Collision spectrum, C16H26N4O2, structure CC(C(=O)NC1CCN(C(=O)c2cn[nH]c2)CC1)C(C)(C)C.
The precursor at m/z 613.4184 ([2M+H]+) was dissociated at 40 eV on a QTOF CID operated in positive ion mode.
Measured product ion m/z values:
307.2136 100
195.1246 97
213.1966 7
178.0988 6
85.1022 6
Collision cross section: 250.3
